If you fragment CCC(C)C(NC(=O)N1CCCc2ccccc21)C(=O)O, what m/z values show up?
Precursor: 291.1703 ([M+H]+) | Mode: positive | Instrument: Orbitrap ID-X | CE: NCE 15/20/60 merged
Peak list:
+++ over 30% | 132.0444 160.0757 245.1648
++ 5 to 30% | 86.0963 118.0650 132.0806 142.0651 291.1704
